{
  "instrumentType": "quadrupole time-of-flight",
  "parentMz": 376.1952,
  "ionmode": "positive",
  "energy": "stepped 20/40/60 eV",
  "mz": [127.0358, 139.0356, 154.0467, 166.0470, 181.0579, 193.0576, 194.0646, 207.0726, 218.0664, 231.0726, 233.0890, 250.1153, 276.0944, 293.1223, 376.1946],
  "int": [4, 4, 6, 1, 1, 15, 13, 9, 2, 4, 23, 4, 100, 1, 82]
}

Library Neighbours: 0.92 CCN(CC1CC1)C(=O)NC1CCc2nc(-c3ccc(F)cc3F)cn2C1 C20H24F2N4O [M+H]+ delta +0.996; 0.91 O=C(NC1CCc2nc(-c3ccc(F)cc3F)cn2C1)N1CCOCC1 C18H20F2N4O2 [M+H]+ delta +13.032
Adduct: [M+H]+
Formula: C19H23F2N5O
Fragments: 276.0944 C14H12F2N3O+; 233.0890 C13H11F2N2+; 207.0726 C11H9F2N2+; 194.0646 C10H8F2N2+; 193.0576 C10H7F2N2+
Smiles: NCC1CC(NC(=O)NC2CCc3nc(-c4ccc(F)cc4F)cn3C2)C1
